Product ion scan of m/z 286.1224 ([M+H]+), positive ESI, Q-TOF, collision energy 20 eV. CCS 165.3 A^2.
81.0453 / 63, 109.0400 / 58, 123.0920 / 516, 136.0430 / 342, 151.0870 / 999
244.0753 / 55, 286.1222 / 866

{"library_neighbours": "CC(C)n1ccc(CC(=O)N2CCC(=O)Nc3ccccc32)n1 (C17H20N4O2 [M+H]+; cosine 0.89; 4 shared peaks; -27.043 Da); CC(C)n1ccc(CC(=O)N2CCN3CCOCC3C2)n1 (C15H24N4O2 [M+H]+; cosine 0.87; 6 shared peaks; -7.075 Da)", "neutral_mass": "285.1147", "formula": "C12H19N3O3S", "fragments": "244.0753 C9H14N3O3S+, 151.0870 C8H11N2O+, 136.0430 C4H10NO2S+, 123.0920 C7H11N2+, 109.0400 C5H5N2O+, 81.0453 C4H5N2+", "smiles": "CC(C)n1ccc(CC(=O)N2CC(S(C)(=O)=O)C2)n1"}
